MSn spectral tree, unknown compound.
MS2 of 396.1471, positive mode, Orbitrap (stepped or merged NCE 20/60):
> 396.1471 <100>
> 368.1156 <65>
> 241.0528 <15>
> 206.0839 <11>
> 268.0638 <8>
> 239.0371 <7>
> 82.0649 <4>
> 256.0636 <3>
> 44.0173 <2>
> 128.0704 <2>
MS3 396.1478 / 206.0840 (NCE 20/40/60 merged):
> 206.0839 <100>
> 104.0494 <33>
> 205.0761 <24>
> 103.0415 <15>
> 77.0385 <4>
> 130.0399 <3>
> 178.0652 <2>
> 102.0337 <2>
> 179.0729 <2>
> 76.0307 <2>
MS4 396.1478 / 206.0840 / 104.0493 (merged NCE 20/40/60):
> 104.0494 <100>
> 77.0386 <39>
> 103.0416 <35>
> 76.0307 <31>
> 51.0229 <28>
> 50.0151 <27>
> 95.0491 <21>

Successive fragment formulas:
C22H23ClN3O2+, minus C8H13ClNO2 gives C14H10N2+, minus C7H4N gives C7H6N+
Which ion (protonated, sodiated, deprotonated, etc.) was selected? [M+H]+
What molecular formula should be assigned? C22H22ClN3O2
Structure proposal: CCOC(=O)C1CCN(c2nc(-c3ccc(Cl)cc3)nc3ccccc23)CC1
